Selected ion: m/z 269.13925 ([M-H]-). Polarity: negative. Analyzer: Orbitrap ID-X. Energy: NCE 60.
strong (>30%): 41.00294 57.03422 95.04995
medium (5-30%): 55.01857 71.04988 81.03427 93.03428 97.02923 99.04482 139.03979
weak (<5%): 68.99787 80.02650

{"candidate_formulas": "C14H22O5 (-0.7 ppm), C9H23ClN4O3 (+2.4 ppm), C7H19FN6O4 (+5.0 ppm); 11 CHNOPSFCl formulas within 5 ppm", "formula": "C14H22O5", "class": "Pyranones and derivatives", "groups": "alcohol", "smiles": "Cc1c(O)cc(CC(O)C(C)C(O)C(C)C)oc1=O"}
